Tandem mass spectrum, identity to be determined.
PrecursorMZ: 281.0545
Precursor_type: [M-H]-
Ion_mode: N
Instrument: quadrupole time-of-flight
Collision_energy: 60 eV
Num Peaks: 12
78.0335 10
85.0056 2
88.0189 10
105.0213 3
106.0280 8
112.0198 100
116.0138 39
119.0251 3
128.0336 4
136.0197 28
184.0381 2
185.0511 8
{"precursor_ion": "C13H8F3N2O2-", "fragments": "116.0138 C7H2NO-, 112.0198 C5H3FNO-, 106.0280 C6H4NO-, 88.0189 C6H2N-, 78.0335 C5H4N-", "formula": "C13H9F3N2O2", "groups": "amide; benzene ring; pyridine; aryl fluoride", "smiles": "O=C(Cn1cc(F)ccc1=O)Nc1ccc(F)cc1F"}
